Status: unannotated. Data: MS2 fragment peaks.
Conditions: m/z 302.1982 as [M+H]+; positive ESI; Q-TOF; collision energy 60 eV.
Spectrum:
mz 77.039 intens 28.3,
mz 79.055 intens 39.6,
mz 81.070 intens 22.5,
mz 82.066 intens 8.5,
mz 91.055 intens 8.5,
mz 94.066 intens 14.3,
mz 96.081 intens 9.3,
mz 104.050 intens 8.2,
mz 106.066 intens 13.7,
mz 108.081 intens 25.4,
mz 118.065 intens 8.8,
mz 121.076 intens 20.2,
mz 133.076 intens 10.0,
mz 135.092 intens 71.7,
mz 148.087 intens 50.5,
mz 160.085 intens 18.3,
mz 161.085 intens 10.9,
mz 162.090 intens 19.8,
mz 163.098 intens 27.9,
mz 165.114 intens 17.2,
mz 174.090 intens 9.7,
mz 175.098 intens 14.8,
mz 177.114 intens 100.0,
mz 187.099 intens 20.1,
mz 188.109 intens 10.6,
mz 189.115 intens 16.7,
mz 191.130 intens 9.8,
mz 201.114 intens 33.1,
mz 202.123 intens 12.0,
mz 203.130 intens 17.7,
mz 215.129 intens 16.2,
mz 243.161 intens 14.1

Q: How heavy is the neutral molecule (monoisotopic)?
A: 301.1903
Q: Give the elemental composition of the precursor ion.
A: C16H24N5O+
Q: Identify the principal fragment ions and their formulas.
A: 201.114 C11H13N4+; 177.114 C9H13N4+; 163.098 C8H11N4+; 148.087 C8H10N3+; 135.092 C8H11N2+; 108.081 C7H10N+; 79.055 C6H7+; 77.039 C6H5+
Q: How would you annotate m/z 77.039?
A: C6H5+
Q: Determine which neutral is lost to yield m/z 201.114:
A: C5H11NO
Q: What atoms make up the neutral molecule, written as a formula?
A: C16H23N5O
Q: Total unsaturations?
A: 8
Q: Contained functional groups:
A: lactam; aniline nitrogen; piperidine; pyrimidine
Q: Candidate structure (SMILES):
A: Nc1nc2c(c(N3CCC4NC(=O)CCC4C3)n1)CCCC2
